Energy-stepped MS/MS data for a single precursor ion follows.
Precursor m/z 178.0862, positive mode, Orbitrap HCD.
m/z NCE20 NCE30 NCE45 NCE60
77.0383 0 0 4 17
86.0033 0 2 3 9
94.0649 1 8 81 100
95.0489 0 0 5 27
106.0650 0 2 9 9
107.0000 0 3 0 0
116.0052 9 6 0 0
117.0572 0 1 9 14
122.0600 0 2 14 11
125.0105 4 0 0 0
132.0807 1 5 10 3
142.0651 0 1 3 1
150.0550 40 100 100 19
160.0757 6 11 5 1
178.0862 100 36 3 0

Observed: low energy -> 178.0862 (C10H12NO2+) base peak; high energy -> 94.0649 (C6H8N+) base peak.
ADDUCT	[M+H]+
FRAGMENTS	160.0757 C10H10NO+, 150.0550 C8H8NO2+, 132.0807 C9H10N+, 122.0600 C7H8NO+, 117.0572 C8H7N+, 95.0489 C6H7O+, 94.0649 C6H8N+, 77.0383 C6H5+
FORMULA	C10H11NO2
SMILES	c12c(cccc1C(=O)O)NCCC2
